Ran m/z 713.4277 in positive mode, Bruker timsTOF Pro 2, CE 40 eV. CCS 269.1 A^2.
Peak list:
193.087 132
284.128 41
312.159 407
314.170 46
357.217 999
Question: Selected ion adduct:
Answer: [2M+H]+
Question: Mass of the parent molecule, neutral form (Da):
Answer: 356.2100
Question: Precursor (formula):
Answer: C42H57N4O6+
Question: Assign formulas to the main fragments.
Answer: 357.217 C21H29N2O3+, 312.159 C19H22NO3+, 193.087 C11H13O3+
Question: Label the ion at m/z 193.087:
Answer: C11H13O3+
Question: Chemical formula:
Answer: C21H28N2O3
Question: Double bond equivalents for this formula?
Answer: 9
Question: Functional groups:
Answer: amide, tertiary amine, benzene ring
Question: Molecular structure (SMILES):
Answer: CCOc1ccc(C(=O)Nc2cc(CN(C)C)ccc2C)cc1OCC
